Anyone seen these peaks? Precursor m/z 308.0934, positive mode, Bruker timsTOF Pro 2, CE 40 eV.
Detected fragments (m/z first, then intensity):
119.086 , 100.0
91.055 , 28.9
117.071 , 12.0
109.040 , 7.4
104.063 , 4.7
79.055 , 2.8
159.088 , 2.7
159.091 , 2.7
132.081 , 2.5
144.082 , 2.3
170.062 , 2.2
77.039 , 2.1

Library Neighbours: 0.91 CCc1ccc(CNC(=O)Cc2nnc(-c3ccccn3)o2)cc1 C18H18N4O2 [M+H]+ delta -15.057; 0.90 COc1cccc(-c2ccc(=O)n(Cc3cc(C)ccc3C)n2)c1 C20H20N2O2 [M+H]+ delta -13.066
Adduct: [M+Na]+
Neutral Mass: 285.1035
Candidate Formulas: C13H19NO4S (+2.5 ppm), C15H21Cl2N (-3.2 ppm), C9H18F2N3O3P (-4.2 ppm), C14H12FN5O (+5.6 ppm), C11H22ClFNO2P (-6.6 ppm); 25 CHNOPSFCl formulas within 10 ppm
Formula: C13H19NO4S
Fragments: 119.086 C9H11+, 117.071 C9H9+, 104.063 C8H8+, 91.055 C7H7+
Diagnostic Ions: 91.055 = benzyl/tropylium, 77.039 = phenyl
Name: 2-[N-methyl(4-ethylphenyl)methanesulfonamido]propanoic acid
Smiles: c1(CS(=O)(=O)N(C)C(C)C(=O)O)ccc(CC)cc1
